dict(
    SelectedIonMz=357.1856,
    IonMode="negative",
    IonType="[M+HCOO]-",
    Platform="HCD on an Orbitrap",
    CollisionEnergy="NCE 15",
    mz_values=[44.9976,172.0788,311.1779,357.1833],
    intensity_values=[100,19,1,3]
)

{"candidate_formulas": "C16H28N2O2S (+0.8 ppm), C13H29FN2O3S (-2.9 ppm), C13H26F2N2O4 (+4.3 ppm); 12 CHNOPSFCl formulas within 5 ppm", "formula": "C16H28N2O2S", "smiles": "O=C(CCSCCC(=O)NC1CCCC1)NC1CCCC1"}
